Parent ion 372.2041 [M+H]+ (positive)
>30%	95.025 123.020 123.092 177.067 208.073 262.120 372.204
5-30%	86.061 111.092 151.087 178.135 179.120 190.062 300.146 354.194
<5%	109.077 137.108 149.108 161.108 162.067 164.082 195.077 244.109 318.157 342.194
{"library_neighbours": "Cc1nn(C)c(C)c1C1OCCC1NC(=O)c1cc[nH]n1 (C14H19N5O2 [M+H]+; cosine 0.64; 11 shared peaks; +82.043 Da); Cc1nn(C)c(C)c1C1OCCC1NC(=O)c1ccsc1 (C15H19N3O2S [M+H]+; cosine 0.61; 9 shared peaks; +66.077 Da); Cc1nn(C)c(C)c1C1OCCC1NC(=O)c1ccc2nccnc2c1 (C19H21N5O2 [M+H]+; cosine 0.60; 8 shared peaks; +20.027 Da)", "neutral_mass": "371.1957", "formula": "C19H25N5O3", "groups": "amide, pyrazole", "smiles": "Cc1nn(C)c(C)c1C1OCCC1NC(=O)c1cnc(OCC2CC2)cn1", "instrument": "Bruker timsTOF Pro 2", "collision_energy": "20/40/60 eV combined", "ccs": "199.0"}
